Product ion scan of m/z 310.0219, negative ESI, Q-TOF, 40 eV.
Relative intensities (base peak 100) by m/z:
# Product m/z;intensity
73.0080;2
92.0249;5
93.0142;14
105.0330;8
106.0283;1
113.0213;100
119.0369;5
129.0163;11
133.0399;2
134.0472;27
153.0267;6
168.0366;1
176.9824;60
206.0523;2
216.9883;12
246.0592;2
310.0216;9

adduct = [M-H]-
neutral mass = 311.0289
precursor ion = C11H6F2N5O2S-
fragments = 176.9824 C6H3F2O2S-, 134.0472 C5H4N5-, 119.0369 C5H3N4-, 113.0213 C6H3F2-, 93.0142 C6H2F-
formula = C11H7F2N5O2S
rdbe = 10
groups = aniline nitrogen, sulfonamide, benzene ring, pyrimidine, aryl fluoride
smiles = O=S(=O)(Nc1nc2ncccn2n1)c1cc(F)cc(F)c1
